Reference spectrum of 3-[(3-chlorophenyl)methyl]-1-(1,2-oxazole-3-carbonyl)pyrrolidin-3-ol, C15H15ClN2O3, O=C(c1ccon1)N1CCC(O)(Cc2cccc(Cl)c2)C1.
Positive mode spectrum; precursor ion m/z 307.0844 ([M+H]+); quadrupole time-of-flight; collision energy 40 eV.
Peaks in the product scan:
82.0305 3
89.0395 3
90.0472 2
96.0084 67
115.0556 6
125.0159 100
129.0708 5
141.0711 24
142.0785 57
149.0162 8
162.0236 4
177.0478 19
192.0583 5
193.0660 3
CCS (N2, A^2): 168.4
